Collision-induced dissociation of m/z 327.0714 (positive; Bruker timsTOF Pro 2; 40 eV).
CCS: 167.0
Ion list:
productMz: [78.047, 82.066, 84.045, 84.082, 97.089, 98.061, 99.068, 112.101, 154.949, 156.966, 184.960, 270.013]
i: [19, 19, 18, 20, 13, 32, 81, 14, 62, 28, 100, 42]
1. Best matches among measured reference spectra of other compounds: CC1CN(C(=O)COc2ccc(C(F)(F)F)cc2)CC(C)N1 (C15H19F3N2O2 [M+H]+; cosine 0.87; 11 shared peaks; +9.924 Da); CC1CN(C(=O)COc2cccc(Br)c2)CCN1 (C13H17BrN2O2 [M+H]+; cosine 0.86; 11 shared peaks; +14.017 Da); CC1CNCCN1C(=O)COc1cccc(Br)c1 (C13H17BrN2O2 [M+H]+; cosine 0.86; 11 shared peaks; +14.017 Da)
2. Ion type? [M+H]+
3. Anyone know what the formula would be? C14H19BrN2O2
4. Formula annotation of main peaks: 270.013 C11H13BrNO2+, 184.960 C7H6BrO+, 154.949 C6H4Br+, 99.068 C5H9NO+, 98.061 C5H8NO+
5. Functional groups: amide, secondary amine, benzene ring, piperazine, aryl bromide
6. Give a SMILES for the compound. CC1CN(C(=O)COc2cccc(Br)c2)CC(C)N1
